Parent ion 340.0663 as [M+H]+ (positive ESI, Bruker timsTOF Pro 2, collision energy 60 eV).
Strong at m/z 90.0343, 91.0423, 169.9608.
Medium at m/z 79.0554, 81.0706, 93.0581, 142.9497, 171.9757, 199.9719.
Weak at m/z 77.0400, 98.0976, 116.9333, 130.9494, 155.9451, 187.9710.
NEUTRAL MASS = 339.0582
FRAGMENTS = 199.9719 C7H7BrNO+; 171.9757 C6H7BrN+; 169.9608 C6H5BrN+; 93.0581 C6H7N+; 91.0423 C6H5N+; 90.0343 C6H4N+; 81.0706 C6H9+; 79.0554 C6H7+
FORMULA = C14H18BrN3O2
RDBE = 7
GROUPS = methoxy, urea, pyridine, aryl bromide
SMILES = COc1ncc(Br)cc1CNC(=O)NCC1=CCCC1
